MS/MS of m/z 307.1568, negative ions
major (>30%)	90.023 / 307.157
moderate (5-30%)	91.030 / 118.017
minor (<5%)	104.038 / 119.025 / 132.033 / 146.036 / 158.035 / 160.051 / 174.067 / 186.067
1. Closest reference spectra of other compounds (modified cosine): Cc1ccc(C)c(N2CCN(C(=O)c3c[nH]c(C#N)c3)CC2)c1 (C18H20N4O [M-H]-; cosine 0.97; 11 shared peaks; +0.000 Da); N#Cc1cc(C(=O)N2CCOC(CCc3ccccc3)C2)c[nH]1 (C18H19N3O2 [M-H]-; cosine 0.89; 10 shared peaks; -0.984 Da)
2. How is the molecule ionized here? [M-H]-
3. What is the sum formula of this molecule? C18H20N4O
4. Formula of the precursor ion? C18H19N4O-
5. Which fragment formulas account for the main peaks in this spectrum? 160.051 C8H6N3O-, 146.036 C7H4N3O-, 118.017 C6H2N2O-, 91.030 C5H3N2-, 90.023 C5H2N2-
6. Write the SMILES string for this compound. Cc1cccc(N2CCN(C(=O)c3c[nH]c(C#N)c3)CC2)c1C
7. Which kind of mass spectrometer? Bruker timsTOF Pro 2
8. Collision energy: 40 eV
9. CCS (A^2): 184.7
